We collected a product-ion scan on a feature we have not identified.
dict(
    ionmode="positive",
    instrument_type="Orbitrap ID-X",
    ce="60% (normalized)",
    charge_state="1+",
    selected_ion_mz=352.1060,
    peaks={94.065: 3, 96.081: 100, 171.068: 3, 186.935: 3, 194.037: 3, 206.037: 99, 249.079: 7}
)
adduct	[M+H]+
formula	C16H18ClN3O4
smiles	O=C(O)CNC(=O)CN1CCC(c2nc3cc(Cl)ccc3o2)CC1
